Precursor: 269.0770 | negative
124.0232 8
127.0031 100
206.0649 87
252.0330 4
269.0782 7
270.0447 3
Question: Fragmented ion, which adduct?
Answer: [M-H]-
Question: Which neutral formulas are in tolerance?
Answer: C12H15FN2O2S (+1.7 ppm), C10H20FO3PS (-4.5 ppm), C13H16FO3P (+8.0 ppm); 28 CHNOPSFCl formulas within 10 ppm
Question: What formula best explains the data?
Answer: C12H15FN2O2S
Question: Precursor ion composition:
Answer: C12H14FN2O2S-
Question: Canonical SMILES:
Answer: CC(C)C(Sc1ccccc1F)C(=O)NC(N)=O
Question: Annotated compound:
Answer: {2-[(2-fluorophenyl)sulfanyl]-3-methylbutanoyl}urea
Question: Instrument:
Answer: Bruker timsTOF Pro 2
Question: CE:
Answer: 20 eV
Question: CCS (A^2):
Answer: 161.0
